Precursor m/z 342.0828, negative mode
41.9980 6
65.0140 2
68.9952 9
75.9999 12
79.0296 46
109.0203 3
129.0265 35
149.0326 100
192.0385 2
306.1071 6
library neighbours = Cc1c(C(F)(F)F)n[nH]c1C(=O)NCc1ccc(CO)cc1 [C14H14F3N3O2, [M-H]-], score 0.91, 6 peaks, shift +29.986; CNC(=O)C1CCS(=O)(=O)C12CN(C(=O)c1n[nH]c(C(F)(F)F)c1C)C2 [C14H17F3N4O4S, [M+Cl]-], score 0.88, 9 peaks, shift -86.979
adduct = [M+Cl]-
formula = C12H16F3N3O3
fragments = 306.1071 C12H15F3N3O3-; 149.0326 C5H4F3N2-; 129.0265 C5H3F2N2-; 79.0296 C4H3N2-; 68.9952 CF3-
neutral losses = ClH (hydrogen chloride) to 306.1071
smiles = Cc1c(C(=O)NC2(CCO)CCOC2)n[nH]c1C(F)(F)F
instrument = Orbitrap ID-X
collision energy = 60% (normalized)
